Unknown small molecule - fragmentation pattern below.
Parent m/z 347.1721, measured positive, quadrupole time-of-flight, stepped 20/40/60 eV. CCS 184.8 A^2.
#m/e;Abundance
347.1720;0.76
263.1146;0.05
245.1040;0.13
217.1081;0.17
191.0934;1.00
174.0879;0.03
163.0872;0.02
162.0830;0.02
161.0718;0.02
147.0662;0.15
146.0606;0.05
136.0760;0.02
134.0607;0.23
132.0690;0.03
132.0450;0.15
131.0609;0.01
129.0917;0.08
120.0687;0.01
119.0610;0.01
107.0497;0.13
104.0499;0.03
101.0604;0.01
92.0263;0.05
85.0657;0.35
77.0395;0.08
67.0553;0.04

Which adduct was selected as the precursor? [M+H]+. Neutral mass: 346.1641. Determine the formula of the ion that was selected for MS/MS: C17H23N4O4+. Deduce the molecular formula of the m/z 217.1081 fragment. C11H13N4O+. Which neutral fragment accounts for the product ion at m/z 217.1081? C6H10O3. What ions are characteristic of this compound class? 77.0395 = phenyl. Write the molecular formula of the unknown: C17H22N4O4. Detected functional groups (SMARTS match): amide; methoxy; benzene ring. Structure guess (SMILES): O(CC1CCCO1)C(C)C(=O)Nc1cn(-c2cccc(OC)c2)nn1.
